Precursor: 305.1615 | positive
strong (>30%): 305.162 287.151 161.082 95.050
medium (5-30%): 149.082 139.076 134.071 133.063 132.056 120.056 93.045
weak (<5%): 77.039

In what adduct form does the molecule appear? [M+H]+. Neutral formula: C15H20N4O3. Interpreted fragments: 287.151 C15H19N4O2+, 161.082 C8H9N4+, 149.082 C7H9N4+, 120.056 C6H6N3+, 95.050 C6H7O+. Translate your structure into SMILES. Cc1cc2c(NCC(C(=O)O)C3CCOCC3)nccn2n1. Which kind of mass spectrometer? Bruker timsTOF Pro 2. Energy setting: 20/40/60 eV combined. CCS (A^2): 173.6.
